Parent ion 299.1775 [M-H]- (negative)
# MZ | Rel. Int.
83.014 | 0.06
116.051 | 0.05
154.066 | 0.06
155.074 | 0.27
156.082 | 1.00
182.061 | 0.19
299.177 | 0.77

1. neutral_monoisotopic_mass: 300.1838
2. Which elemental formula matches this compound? C18H24N2O2
3. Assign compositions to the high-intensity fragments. 182.061 C12H8NO-; 156.082 C11H10N-; 155.074 C11H9N-
4. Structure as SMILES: CC(C)OCCCN1C(=O)CCC1c1c[nH]c2ccccc12
5. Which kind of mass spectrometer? Orbitrap ID-X
6. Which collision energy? NCE 45%
